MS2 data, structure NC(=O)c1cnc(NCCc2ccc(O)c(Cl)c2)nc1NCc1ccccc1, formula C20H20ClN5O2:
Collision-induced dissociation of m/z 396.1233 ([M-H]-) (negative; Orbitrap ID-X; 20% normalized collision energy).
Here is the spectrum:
{44.013, 2}  {242.104, 19}(C12H12N5O-)  {353.116, 4}(C19H18ClN4O-)  {378.111, 3}(C20H17ClN5O-)  {396.121, 100}(C20H19ClN5O2-)
